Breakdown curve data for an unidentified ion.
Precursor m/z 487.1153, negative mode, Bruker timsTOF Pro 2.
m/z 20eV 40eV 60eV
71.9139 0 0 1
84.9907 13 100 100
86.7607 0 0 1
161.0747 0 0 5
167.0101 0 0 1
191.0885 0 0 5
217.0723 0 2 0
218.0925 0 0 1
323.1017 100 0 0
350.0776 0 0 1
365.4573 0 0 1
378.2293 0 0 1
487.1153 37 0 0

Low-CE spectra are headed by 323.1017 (C16H14F3N2O2-); high-CE spectra are headed by 84.9907 (CF3O-).
Question: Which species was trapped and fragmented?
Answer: [M+HCOO]-
Question: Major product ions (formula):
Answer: 323.1017 C16H14F3N2O2-, 84.9907 CF3O-
Question: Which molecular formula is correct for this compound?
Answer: C20H21F3N2O4S
Question: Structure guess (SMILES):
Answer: O=C(CCc1ccccc1OC(F)(F)F)N(Cc1cccnc1)C1CCS(=O)(=O)C1
